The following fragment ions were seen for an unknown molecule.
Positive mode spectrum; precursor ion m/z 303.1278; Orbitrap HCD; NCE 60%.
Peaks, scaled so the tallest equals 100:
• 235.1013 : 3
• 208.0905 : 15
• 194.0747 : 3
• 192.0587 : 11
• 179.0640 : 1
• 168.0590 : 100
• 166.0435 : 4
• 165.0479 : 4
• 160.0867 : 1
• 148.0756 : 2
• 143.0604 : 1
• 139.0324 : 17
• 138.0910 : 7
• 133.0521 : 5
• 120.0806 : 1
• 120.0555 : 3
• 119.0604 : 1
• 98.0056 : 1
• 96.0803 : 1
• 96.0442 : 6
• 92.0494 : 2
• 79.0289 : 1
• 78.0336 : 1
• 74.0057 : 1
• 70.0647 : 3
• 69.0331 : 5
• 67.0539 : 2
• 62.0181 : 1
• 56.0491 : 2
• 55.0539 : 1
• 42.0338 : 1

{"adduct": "[M+H]+", "formula": "C15H18N4OS", "smiles": "CSc1nc(C)cc(N2CC(COc3cccnc3)C2)n1", "name": "4-methyl-2-(methylsulfanyl)-6-{3-[(pyridin-3-yloxy)methyl]azetidin-1-yl}pyrimidine"}
